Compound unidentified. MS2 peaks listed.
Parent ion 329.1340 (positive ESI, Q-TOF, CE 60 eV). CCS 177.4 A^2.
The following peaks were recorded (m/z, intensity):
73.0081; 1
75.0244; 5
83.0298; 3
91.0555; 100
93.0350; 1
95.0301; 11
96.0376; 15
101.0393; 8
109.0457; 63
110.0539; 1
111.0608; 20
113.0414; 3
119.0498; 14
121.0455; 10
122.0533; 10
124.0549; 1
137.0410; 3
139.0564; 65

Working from [M+H]+: M = 329.1340 - 1.0073 = 328.1267 Da.
Accurate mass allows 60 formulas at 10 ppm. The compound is C15H21FN2O3S (+3.1 ppm, 6 rings plus double bonds).
Going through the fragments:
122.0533 C8H7F+, loss of C7H15N2O3S
121.0455 C8H6F+, loss of C7H16N2O3S
109.0457 C7H6F+, loss of C8H16N2O3S; fluorobenzyl
96.0376 C6H5F+, loss of C9H17N2O3S
95.0301 C6H4F+, loss of C9H18N2O3S
Which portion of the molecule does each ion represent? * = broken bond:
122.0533 *c1ccc(C(*)C)cc1F
121.0455 *c1ccc(C(*)C)cc1F
96.0376 *c1ccc(*)c(F)c1
95.0301 *c1ccc(*)c(F)c1
Note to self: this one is CC(NC(=O)NCC1CCC1)c1ccc(S(C)(=O)=O)c(F)c1, C15H21FN2O3S.
